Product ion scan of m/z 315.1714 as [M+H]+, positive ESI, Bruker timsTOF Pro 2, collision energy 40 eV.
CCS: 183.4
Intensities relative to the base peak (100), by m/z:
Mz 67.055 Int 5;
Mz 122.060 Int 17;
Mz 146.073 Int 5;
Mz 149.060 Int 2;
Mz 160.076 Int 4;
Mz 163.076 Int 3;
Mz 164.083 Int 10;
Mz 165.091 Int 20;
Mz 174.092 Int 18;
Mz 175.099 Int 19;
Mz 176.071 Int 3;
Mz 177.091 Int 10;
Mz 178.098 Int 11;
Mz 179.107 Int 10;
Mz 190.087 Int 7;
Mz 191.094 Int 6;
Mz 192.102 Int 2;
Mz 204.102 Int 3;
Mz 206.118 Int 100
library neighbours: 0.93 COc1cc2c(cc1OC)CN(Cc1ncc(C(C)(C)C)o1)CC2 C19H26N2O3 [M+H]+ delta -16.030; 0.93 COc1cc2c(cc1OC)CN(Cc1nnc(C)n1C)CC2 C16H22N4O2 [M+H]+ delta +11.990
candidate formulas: C10H24ClFN6O2 (+2.5 ppm), C9H24FN6O3P (+3.1 ppm), C18H22N2O3 (+3.4 ppm), C9H27N6O2PS (-4.0 ppm), C13H28FO5P (-5.5 ppm); 36 CHNOPSFCl formulas within 10 ppm
formula: C18H22N2O3
fragments: 206.118 C12H16NO2+, 175.099 C11H13NO+, 165.091 C10H13O2+
smiles: c1(OC)cc2c(cc1OC)CN(Cc1ncc(C3CC3)o1)CC2
name: 2-[(5-cyclopropyl-1,3-oxazol-2-yl)methyl]-6,7-dimethoxy-1,2,3,4-tetrahydroisoquinoline
